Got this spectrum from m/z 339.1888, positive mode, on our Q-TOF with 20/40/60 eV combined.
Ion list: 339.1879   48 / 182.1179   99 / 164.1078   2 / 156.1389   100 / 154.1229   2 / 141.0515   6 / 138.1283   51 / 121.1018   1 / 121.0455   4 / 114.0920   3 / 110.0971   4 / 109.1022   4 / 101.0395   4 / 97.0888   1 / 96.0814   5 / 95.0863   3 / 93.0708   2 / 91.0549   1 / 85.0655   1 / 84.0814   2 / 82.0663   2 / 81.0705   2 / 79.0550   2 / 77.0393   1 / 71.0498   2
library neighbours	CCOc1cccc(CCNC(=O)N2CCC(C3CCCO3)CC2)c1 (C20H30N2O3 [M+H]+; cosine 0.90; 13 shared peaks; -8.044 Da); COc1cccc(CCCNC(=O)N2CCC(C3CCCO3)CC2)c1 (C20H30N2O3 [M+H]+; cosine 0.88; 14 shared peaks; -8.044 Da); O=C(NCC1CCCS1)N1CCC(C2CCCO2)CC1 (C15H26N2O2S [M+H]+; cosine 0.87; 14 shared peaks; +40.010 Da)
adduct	[M+H]+
candidate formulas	C15H25F3N2O3 (-0.6 ppm), C18H24F2N2O2 (+2.8 ppm), C18H27FN2OS (-3.8 ppm), C14H31N2O3PS (+6.6 ppm); 34 CHNOPSFCl formulas within 10 ppm
formula	C18H24F2N2O2
diagnostic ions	84.0814 = tetrahydropyridinium (piperidine type)
smiles	O=C(NCCc1cc(F)ccc1F)N1CCC(C2CCCO2)CC1
